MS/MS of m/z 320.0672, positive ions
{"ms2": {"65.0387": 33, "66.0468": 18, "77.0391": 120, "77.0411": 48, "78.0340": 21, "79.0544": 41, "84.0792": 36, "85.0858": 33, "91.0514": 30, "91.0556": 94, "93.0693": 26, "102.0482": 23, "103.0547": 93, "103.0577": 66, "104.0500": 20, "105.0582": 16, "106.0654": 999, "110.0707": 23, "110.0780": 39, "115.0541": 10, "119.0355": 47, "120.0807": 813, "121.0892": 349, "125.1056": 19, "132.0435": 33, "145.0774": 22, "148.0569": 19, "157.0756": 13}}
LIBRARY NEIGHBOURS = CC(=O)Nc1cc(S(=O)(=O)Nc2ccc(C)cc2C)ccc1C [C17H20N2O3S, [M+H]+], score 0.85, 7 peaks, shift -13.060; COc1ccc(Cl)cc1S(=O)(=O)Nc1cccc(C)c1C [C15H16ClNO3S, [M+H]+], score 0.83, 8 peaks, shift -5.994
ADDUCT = [M+H]+
FORMULA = C12H12F3N3O2S
SMILES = Cc1ccc(C)c(NS(=O)(=O)c2c[nH]nc2C(F)(F)F)c1
INSTRUMENT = Bruker timsTOF Pro 2
COLLISION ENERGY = 60 eV
CCS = 172.7
